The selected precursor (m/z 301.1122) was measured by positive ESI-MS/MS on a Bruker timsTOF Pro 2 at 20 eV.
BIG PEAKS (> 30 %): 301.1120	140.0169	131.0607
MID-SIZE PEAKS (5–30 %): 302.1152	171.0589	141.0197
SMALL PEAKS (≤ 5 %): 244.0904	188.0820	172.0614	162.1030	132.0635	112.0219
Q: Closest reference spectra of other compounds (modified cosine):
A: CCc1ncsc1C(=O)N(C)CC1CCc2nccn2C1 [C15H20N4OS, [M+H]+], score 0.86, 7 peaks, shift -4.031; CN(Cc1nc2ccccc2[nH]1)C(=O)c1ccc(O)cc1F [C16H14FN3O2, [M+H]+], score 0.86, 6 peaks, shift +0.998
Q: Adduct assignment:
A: [M+H]+
Q: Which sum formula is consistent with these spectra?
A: C15H16N4OS
Q: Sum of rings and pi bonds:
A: 10
Q: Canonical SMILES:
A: Cc1nc(C)c(C(=O)N(C)Cc2nc3ccccc3[nH]2)s1
